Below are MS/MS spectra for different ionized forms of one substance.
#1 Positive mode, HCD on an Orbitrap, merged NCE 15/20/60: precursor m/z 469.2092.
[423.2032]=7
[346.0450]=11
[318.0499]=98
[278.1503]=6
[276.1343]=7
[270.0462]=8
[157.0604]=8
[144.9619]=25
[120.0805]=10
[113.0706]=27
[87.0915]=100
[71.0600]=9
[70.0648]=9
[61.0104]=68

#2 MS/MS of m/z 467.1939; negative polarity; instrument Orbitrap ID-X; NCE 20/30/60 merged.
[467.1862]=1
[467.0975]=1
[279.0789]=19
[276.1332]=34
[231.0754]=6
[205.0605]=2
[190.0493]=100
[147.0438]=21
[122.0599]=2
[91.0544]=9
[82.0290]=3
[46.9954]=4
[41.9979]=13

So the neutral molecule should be 468.2019 from 469.2092 as [M+H]+, 468.2012 from 467.1939 as [M-H]-.
Proposed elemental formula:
C24H28N4O6
What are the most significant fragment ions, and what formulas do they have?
from the [M-H]- precursor, 190.0493 C8H6N4O2-; 147.0438 C7H5N3O-; 41.9979 CNO-
SMILES:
c1cccc(CC(NC(=O)N2CCN(C(=O)NC(Cc3ccccc3)C(=O)O)CC2)C(=O)O)c1
